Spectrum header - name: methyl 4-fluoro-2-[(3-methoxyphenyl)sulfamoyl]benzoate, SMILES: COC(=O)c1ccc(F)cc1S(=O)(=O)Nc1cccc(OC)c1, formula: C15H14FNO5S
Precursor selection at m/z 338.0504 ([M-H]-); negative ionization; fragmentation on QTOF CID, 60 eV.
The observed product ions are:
abundant (> 30 %) | 107.0376	199.0438	200.0512	228.0460
less abundant (5–30 %) | 73.0086	90.0350	93.0149	95.0307	122.0605	171.0487	178.0291	187.0201	196.0402	198.0363	199.9826	226.0316
CCS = 169.5
